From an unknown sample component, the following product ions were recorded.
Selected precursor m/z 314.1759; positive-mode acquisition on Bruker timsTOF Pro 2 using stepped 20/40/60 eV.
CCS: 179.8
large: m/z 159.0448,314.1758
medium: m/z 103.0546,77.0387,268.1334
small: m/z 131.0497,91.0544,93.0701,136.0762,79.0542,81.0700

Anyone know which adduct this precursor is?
[M+H]+
Elemental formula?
C19H23NO3
Any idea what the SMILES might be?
CCOC1CC2(CCN(C(=O)c3c(C)oc4ccccc34)C2)C1
